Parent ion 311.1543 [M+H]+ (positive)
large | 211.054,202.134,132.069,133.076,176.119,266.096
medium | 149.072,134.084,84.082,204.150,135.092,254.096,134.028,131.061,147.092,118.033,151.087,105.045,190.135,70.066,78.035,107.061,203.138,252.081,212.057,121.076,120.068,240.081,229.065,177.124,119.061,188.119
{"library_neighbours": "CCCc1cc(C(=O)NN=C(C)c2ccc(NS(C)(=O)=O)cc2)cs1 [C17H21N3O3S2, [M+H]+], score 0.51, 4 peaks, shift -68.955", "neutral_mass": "310.1463", "candidate_formulas": "C14H22N4O2S (+2.2 ppm), C9H17F3N8O (-2.3 ppm), C13H27ClN2O2S (-3.7 ppm), C13H26O6S (+6.5 ppm), C15H23N2O3P (+7.7 ppm); 29 CHNOPSFCl formulas within 10 ppm", "formula": "C14H22N4O2S", "groups": "tertiary amine, sulfonamide, pyridine, pyrrolidine", "smiles": "CN(C)C1CN(c2cc(S(=O)(=O)N3CCCC3)ccn2)C1", "instrument": "Bruker timsTOF Pro 2", "collision_energy": "40 eV", "ccs": "177.9"}
